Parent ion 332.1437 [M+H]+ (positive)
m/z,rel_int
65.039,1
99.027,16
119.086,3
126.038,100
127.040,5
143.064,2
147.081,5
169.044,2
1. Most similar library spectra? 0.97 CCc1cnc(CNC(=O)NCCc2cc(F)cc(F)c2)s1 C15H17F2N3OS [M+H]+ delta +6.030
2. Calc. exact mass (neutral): 331.1354
3. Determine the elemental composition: C17H21N3O2S
4. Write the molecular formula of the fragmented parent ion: C17H22N3O2S+
5. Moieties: urea, benzene ring, thiazole
6. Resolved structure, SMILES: CCc1cnc(CNC(=O)NC2COc3c(C)cccc3C2)s1
7. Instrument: Bruker timsTOF Pro 2
8. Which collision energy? 40 eV
9. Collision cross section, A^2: 186.6
